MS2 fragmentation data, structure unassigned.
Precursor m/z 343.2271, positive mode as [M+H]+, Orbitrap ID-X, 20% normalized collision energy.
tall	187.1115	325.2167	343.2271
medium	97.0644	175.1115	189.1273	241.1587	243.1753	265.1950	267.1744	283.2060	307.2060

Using [M+H]+, the arithmetic 343.2271 - 1.0073 gives 342.2198 Da for M.
Of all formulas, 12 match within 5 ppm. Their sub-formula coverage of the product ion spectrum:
C14H32ClFN4O2 +0.1 ppm, 48%
C13H32FN4O3P +0.6 ppm, 62%
C22H30O3 +1.0 ppm, 86%
C12H28F2N6O3 +2.1 ppm, 79%
C16H31N4O2P +4.0 ppm, 46%
Consensus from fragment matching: C22H30O3 (+1.0 ppm error, RDBE 8).
Explaining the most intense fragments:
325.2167 C22H29O2+, loss of water (H2O)
307.2060 C22H27O+, loss of two waters (H4O2)
283.2060 C20H27O+, loss of C2H4O2
267.1744 C19H23O+, loss of C3H8O2
189.1273 C13H17O+, loss of C9H14O2
187.1115 C13H15O+, loss of C9H16O2
175.1115 C12H15O+, loss of C10H16O2
Parts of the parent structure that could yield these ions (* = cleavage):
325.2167 *C1(C(C)=O)CCC2C3C=C(C)C4=CC(=O)CCC4(C)C3CCC21C
283.2060 *C1(*)CCC2C3C=C(C)C4=CC(=O)CCC4(C)C3CCC21C
267.1744 *CCC1C2C=C(C)C3=CC(=O)CCC3(C)C2CCC1(*)C
189.1273 *CC1C(*)C=C(C)C2=CC(=O)CCC21C
Matched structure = megestrol, C22H30O3, CC(=O)C1(O)CCC2C3C=C(C)C4=CC(=O)CCC4(C)C3CCC21C
